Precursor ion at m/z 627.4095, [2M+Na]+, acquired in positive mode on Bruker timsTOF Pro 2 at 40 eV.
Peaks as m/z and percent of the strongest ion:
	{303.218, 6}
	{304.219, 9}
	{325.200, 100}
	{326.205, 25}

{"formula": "C17H26N4O", "fragments": "325.200 C17H26N4NaO+"}
